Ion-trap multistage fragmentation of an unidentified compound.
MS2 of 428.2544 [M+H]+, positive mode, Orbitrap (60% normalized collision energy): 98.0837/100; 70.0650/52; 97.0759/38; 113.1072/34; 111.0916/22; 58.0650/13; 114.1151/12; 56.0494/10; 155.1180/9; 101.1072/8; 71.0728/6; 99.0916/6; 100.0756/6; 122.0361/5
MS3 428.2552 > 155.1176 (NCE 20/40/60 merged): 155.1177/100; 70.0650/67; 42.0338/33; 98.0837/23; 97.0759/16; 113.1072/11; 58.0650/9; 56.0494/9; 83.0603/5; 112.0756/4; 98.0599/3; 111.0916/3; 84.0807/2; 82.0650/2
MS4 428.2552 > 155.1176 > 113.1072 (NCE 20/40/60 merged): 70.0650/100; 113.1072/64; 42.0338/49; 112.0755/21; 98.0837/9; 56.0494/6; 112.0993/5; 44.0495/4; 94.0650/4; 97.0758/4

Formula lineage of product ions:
C24H34N3O4+ -(C16H19NO3)-> C8H15N2O+ -(C2H2O)-> C6H13N2+
FORMULA	C24H33N3O4
NAME	ranolazine
SMILES	c1(C)cccc(C)c1NC(=O)CN1CCN(CC(O)COc2ccccc2OC)CC1
